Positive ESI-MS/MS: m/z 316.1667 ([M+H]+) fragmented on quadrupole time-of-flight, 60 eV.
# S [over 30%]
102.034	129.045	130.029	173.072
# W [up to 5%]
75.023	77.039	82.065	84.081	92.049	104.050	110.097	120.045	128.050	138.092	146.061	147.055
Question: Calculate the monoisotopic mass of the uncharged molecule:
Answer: 315.1583
Question: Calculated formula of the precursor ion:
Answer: C17H22N3O3+
Question: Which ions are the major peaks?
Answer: 173.072 C10H9N2O+; 130.029 C8H4NO+; 129.045 C8H5N2+
Question: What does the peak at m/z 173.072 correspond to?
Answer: C10H9N2O+
Question: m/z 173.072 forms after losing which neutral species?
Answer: C7H13NO2
Question: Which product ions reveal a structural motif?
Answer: 77.039 = phenyl
Question: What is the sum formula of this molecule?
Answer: C17H21N3O3
Question: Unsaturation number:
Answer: 9
Question: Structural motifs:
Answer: ester, methoxy, tertiary amine, benzene ring, piperidine, pyrimidine
Question: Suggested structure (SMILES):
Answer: COC(=O)C1CCCCN1CCn1cnc2ccccc2c1=O
